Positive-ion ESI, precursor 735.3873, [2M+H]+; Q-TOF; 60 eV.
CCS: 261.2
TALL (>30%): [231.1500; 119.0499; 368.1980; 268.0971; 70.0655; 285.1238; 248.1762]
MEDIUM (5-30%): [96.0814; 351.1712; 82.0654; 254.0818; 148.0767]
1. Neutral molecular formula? C21H25N3O3
2. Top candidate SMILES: CNC1CCN(C(=O)c2cccc(COc3ccccc3C(N)=O)c2)CC1
